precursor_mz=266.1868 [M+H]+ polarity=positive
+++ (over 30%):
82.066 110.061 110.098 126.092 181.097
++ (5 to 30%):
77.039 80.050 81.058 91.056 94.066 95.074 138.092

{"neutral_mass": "265.1790", "formula": "C14H23N3O2", "precursor_ion": "C14H24N3O2+", "smiles": "C1C(C)CC1NC(=O)NCc1c(CC)noc1CC", "instrument": "Bruker timsTOF Pro 2", "collision_energy": "40 eV", "ccs": "167.6"}
